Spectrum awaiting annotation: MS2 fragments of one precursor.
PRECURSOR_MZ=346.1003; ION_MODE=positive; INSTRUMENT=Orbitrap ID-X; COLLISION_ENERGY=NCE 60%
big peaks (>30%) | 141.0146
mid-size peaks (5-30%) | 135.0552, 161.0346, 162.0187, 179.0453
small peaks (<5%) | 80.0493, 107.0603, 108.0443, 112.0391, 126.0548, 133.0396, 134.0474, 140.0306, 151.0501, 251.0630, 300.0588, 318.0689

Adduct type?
[M+H]+
Assigned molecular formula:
C17H13F2N3O3
Compound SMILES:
Fc1cccc(F)c1C(=O)Nc1ccn2ncc(C(=O)OCC)c2c1
